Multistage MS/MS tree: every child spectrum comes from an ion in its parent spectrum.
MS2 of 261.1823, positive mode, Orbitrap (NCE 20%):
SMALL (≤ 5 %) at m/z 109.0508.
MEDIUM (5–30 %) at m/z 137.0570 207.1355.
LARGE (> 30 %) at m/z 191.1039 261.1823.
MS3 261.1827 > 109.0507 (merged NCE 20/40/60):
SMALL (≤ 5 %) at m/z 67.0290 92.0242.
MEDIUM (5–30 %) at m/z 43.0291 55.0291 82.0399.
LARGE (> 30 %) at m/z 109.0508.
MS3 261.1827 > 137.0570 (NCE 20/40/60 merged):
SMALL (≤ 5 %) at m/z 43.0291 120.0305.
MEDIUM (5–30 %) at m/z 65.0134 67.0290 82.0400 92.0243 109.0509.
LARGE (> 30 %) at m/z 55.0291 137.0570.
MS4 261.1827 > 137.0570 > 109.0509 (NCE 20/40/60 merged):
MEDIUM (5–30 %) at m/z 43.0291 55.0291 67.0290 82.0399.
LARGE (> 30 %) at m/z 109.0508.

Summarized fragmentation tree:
C13H21N6+ -(C9H16)-> C4H5N6+ -(N2)-> C4H5N4+
What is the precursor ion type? [M+H]+
Molecular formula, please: C13H20N6
Structure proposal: CCC(CC)Nc1ncnc2c1nnn2CC1CC1
